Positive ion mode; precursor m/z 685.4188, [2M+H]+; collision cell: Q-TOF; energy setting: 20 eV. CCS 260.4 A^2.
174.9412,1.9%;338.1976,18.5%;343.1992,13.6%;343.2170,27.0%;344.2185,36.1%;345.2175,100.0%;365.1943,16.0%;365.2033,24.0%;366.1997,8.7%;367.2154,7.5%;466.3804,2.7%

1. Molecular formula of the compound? C19H26N4O2
